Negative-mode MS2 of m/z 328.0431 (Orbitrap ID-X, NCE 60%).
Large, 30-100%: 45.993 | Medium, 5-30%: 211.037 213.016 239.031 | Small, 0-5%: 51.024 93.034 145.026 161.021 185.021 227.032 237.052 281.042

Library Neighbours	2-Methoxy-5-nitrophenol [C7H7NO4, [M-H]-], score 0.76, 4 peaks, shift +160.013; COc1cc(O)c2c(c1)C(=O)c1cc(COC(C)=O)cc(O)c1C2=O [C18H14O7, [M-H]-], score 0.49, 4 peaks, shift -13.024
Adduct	[M-H]-
Candidate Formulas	C15H12ClN5S (+0.6 ppm), C14H10F3NO5 (-2.2 ppm), C18H5F2N5 (-2.8 ppm), C15H14F3NS2 (-4.9 ppm); 37 CHNOPSFCl formulas within 5 ppm
Formula	C14H10F3NO5
Class	Carbonyl compounds
Smiles	O=C1CCCC(=O)C1C(=O)c1ccc(C(F)(F)F)cc1[N+](=O)[O-]
Name	Nitisinone
